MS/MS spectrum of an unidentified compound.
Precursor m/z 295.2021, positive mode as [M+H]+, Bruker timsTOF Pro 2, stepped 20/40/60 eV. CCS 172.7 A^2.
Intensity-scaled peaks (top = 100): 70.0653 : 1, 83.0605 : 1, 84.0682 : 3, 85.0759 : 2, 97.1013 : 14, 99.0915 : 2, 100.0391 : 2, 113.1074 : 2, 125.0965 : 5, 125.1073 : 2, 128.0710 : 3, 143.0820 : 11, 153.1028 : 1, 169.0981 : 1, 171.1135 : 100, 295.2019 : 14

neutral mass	294.1943
fragments	171.1135 C8H15N2O2+; 143.0820 C6H11N2O2+; 97.1013 C7H13+
formula	C16H26N2O3
smiles	O=C1OCCC1N1CCN(C(=O)CC2CCCCC2)CC1
name	3-[4-(2-cyclohexylacetyl)piperazin-1-yl]oxolan-2-one
